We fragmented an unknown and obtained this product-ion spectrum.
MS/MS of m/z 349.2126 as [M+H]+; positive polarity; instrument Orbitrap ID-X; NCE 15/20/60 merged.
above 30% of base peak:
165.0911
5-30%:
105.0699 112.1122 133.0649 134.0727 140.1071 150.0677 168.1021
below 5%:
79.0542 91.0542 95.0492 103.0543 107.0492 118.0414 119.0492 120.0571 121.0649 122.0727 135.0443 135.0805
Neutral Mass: 348.2049
Precursor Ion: C19H29N2O4+
Fragments: 168.1021 C9H14NO2+, 165.0911 C10H13O2+, 150.0677 C9H10O2+, 140.1071 C8H14NO+, 134.0727 C9H10O+, 133.0649 C9H9O+, 112.1122 C7H14N+, 105.0699 C8H9+
Formula: C19H28N2O4
Rdbe: 7
Groups: amide, lactam, methoxy, benzene ring
Smiles: COc1ccc(C(C)NC(=O)CN2CCCCCCC2=O)cc1OC
